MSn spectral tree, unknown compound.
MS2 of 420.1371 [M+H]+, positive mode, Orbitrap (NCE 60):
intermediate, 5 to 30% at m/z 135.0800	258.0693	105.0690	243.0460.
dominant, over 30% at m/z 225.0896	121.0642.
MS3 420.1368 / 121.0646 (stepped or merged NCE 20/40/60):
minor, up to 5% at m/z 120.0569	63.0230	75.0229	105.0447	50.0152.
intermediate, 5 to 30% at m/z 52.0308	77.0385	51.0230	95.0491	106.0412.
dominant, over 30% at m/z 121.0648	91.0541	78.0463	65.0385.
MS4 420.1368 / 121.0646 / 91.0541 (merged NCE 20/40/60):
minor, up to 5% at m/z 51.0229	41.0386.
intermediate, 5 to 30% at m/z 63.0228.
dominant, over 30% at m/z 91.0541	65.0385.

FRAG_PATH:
C23H22N3O3S+, minus C15H13N3O2S gives C8H9O+, minus CH2O gives C7H7+
{"formula": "C23H21N3O3S", "smiles": "COc1cccc(CCC(=O)Nc2ccc3c(c2)Sc2ncccc2C(=O)N3C)c1"}
